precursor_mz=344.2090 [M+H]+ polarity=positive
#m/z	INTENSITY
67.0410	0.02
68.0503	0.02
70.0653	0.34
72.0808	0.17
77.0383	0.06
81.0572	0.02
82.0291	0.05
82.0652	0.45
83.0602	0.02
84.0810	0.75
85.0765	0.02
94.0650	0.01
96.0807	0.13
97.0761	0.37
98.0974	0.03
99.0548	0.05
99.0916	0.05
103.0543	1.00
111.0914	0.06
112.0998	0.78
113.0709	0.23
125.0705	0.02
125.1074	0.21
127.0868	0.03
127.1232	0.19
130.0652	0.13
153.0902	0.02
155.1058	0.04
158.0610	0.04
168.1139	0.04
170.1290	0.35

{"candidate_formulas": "C13H28F3N5S (-0.1 ppm), C18H25N5O2 (+2.6 ppm), C13H31FN3O4P (-5.5 ppm), C11H30FN7S2 (+8.5 ppm), C16H24F3N5 (+9.7 ppm); 28 CHNOPSFCl formulas within 10 ppm", "formula": "C18H25N5O2", "precursor_ion": "C18H26N5O2+", "fragments": "170.1290 C8H16N3O+; 112.0998 C6H12N2+; 97.0761 C5H9N2+; 84.0810 C5H10N+; 82.0652 C5H8N+", "rdbe": "9", "name": "1-[(1,4-dimethylpiperazin-2-yl)methyl]-3-[(2-phenyl-1,3-oxazol-4-yl)methyl]urea", "smiles": "C1C(CNC(=O)NCc2coc(-c3ccccc3)n2)N(C)CCN1C", "instrument": "Bruker timsTOF Pro 2", "collision_energy": "60 eV", "ccs": "180.5"}
